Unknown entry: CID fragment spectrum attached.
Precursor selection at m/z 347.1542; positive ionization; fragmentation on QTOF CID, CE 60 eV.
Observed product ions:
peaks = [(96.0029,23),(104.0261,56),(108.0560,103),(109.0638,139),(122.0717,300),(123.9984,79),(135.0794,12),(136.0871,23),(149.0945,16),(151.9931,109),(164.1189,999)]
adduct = [M+H]+
formula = C17H22N4O2S
smiles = CS(=O)c1ccc(C(=O)NCCc2nnc3n2CCCCC3)cc1
name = 4-methanesulfinyl-N-(2-{5H,6H,7H,8H,9H-[1,2,4]triazolo[4,3-a]azepin-3-yl}ethyl)benzamide
